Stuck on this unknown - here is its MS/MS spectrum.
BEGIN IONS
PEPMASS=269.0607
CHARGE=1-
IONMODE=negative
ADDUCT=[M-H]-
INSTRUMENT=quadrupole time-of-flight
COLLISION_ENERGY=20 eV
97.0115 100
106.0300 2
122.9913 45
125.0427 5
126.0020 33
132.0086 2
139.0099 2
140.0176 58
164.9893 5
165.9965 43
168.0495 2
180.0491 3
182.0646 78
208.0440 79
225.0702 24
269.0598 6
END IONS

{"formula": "C11H14N2O4S", "smiles": "CCCN(CC(=O)O)C(=O)c1ccc(C(N)=O)s1"}
